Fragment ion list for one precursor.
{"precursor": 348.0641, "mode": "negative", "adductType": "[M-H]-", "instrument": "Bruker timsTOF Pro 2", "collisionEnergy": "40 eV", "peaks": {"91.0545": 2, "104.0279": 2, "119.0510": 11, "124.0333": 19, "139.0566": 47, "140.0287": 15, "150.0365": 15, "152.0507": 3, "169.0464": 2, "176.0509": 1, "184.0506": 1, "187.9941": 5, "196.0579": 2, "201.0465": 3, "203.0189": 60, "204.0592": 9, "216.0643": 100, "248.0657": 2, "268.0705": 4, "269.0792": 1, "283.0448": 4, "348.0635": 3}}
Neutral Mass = 349.0708
Precursor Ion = C13H13F3N3O3S-
Fragments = 203.0189 C8H8FO3S-; 187.9941 C5H3FN3O2S-; 139.0566 C8H8FO-
Formula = C13H14F3N3O3S
Groups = methoxy, aniline nitrogen, sulfonamide, benzene ring, pyrazole, aryl fluoride
Smiles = COc1ccc(S(=O)(=O)Nc2cnn(CC(F)F)c2)c(C)c1F
